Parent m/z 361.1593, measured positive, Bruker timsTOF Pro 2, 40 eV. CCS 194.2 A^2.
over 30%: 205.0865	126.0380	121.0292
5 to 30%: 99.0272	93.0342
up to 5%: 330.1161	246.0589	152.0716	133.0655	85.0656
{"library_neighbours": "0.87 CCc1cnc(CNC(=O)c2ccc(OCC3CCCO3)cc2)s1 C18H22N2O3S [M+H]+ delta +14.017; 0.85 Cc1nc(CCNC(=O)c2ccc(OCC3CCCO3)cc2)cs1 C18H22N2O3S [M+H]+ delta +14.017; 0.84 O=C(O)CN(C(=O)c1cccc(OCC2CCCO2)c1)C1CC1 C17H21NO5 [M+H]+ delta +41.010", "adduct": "[M+H]+", "candidate_formulas": "C18H29ClO3S (-1.6 ppm), C11H26ClFN6O2S (+2.7 ppm), C19H24N2O3S (+3.5 ppm), C10H21N10O3P (-4.3 ppm), C12H25FN2O9 (-6.6 ppm); 84 CHNOPSFCl formulas within 10 ppm", "formula": "C19H24N2O3S", "smiles": "CCc1cnc(CN(C)C(=O)c2cccc(OCC3CCCO3)c2)s1"}
